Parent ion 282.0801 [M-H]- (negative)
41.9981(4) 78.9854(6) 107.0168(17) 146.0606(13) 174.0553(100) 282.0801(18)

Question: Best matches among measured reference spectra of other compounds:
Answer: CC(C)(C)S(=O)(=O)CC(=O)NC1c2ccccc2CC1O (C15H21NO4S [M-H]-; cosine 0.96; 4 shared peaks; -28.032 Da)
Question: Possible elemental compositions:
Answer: C16H14ClN3 (-0.9 ppm), C14H10FN5O (+1.5 ppm), C13H17NO4S (-1.6 ppm), C7H18N5O3PS (+2.0 ppm), C10H15F2NO6 (+2.2 ppm); 12 CHNOPSFCl formulas within 5 ppm
Question: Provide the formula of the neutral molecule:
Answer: C13H17NO4S
Question: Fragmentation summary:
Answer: 174.0553 C10H8NO2-, 146.0606 C9H8NO-, 107.0168 C3H7O2S-, 78.9854 CH3O2S-, 41.9981 CNO-
Question: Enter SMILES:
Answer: CC(C(=O)NC1c2ccccc2CC1O)S(C)(=O)=O
Question: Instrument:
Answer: Orbitrap ID-X
Question: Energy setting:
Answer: NCE 20
